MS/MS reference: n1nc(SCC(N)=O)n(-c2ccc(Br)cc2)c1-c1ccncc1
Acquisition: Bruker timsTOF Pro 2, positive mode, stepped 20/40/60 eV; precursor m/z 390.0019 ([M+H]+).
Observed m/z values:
Ion m/z;Intensity (%);Annotation
79.042;15;C5H5N+
105.045;100;
195.079;19;
225.049;18;
330.964;10;C13H8BrN4S+
332.970;16;
334.978;10;
390.002;85;C15H13BrN5OS+
